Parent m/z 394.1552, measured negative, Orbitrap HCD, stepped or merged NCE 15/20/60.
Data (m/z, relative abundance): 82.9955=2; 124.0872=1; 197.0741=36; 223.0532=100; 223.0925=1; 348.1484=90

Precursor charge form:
[M+HCOO]-
Chemical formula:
C16H23N5O2S
Sum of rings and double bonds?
8
Inferred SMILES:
CCCn1nccc1NC(=O)NC(CC)C(=O)NCc1cccs1
